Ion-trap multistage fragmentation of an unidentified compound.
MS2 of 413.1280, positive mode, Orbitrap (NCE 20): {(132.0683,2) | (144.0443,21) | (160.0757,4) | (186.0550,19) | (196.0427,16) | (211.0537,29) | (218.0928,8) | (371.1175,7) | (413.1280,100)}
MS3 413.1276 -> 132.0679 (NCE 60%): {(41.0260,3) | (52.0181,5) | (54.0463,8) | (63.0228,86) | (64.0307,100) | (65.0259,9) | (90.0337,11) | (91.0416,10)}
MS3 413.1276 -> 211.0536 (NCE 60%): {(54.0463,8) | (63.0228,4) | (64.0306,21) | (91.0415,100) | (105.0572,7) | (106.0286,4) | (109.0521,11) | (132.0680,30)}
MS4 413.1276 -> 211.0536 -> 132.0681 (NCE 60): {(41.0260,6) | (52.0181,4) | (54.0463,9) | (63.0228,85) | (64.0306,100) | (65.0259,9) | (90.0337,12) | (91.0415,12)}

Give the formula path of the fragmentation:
C20H21N4O4S+ -(C12H13N2O4S)-> C8H8N2+
C20H21N4O4S+ -(C11H10N2O2)-> C9H11N2O2S+ -(CH3O2S)-> C8H8N2+
1. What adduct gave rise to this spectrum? [M+H]+
2. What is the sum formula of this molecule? C20H20N4O4S
3. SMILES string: CC(=NNC(=O)c1c(-c2ccccc2)noc1C)c1ccc(NS(C)(=O)=O)cc1
